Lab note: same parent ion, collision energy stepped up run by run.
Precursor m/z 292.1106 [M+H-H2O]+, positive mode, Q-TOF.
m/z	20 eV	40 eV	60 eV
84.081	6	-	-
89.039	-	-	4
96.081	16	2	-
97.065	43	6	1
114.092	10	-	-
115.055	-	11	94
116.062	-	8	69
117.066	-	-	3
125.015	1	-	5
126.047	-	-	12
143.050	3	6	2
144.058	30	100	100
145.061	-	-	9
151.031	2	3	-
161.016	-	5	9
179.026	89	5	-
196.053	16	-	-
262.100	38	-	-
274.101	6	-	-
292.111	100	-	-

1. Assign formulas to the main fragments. 262.100 C15H17ClNO+, 196.053 C10H11ClNO+, 179.026 C10H8ClO+, 126.047 C10H6+, 116.062 C9H8+, 115.055 C9H7+, 114.092 C6H12NO+, 97.065 C6H9O+
2. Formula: C16H20ClNO3
3. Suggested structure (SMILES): C(NC(=O)C1CC1c1ccccc1Cl)C1(O)CCOCC1
